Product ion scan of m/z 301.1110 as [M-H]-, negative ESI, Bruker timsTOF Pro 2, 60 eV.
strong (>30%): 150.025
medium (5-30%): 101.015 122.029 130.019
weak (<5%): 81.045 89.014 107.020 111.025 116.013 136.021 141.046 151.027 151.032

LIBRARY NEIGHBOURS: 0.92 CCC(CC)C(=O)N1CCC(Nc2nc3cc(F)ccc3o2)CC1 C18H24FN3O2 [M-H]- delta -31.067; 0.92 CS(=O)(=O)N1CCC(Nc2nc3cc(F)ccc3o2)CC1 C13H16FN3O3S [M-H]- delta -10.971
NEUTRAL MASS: 302.1179
CANDIDATE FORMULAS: C15H15FN4O2 (+1.2 ppm), C18H22S2 (+6.6 ppm), C10H18N6O3S (+7.2 ppm); 42 CHNOPSFCl formulas within 10 ppm
FORMULA: C15H15FN4O2
SMILES: Cn1ccnc1C1OCCC1Nc1nc2cc(F)ccc2o1
